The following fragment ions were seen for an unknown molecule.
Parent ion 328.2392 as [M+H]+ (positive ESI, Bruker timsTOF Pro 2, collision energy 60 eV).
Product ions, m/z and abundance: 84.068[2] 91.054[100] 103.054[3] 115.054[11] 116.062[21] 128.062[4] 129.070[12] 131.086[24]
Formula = C20H29N3O
Groups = amide, tertiary amine, benzene ring, piperazine
Smiles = CC(=Cc1ccccc1)CN1CCN(C(C)C(=O)NC2CC2)CC1
Name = N-cyclopropyl-2-[4-(2-methyl-3-phenylprop-2-en-1-yl)piperazin-1-yl]propanamide
